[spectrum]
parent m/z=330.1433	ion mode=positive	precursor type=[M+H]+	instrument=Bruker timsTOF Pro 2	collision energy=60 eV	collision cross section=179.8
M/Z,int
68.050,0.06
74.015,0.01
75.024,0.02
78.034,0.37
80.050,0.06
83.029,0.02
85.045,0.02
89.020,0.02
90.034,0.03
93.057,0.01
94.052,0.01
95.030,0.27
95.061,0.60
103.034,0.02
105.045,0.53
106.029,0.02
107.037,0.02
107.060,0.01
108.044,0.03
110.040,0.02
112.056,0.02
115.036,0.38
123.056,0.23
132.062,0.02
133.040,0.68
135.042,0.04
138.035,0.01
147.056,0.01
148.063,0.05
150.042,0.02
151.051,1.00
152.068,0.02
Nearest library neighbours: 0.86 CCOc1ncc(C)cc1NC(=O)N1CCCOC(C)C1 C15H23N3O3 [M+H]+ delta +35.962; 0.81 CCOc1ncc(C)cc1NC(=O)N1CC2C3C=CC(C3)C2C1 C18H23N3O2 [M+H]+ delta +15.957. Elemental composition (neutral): C15H18F3N3O2. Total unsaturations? 7. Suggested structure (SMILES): CCOc1ncc(C)cc1NC(=O)N1CC2C(C1)C2C(F)(F)F.
